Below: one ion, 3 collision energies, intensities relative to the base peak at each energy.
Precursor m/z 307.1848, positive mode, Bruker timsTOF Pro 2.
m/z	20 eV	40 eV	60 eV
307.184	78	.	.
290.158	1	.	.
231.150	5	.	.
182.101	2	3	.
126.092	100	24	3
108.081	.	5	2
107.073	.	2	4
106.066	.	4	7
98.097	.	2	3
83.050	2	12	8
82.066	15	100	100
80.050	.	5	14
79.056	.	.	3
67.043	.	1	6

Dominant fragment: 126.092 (C7H12NO+) at low energy, 82.066 (C5H8N+) at high energy.
By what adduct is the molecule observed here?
[M+H]+
Write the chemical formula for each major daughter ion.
126.092 C7H12NO+, 83.050 C5H7O+, 82.066 C5H8N+, 80.050 C5H6N+
Identify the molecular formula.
C17H26N2OS
Compound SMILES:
CC(C)SCc1cccc(NC(=O)CC2CCNCC2)c1
